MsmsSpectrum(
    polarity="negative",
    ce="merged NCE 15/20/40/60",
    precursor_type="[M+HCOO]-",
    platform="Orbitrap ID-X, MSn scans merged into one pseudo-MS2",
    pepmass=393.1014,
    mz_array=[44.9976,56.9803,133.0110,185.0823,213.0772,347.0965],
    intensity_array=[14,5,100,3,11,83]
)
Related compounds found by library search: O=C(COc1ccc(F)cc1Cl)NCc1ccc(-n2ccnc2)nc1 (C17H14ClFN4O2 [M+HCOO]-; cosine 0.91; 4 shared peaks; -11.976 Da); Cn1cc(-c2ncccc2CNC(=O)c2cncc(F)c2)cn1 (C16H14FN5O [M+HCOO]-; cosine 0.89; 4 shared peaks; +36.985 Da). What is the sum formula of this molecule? C19H16N4OS. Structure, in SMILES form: Cn1cc(-c2ccc(CNC(=O)c3cc4ccccc4s3)cn2)cn1.
